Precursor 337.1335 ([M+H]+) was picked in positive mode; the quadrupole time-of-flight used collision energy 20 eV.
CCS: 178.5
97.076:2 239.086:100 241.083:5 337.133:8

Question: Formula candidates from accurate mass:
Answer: C15H18ClFN6 (-1.0 ppm), C15H20N4O3S (+1.8 ppm), C14H25ClN2O3S (-3.6 ppm); 66 CHNOPSFCl formulas within 10 ppm
Question: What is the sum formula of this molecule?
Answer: C15H20N4O3S
Question: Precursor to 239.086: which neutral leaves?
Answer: C4H6N2O
Question: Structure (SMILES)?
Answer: c1cccc(S(=O)(=O)N2CCN(Cc3noc(CC)n3)CC2)c1
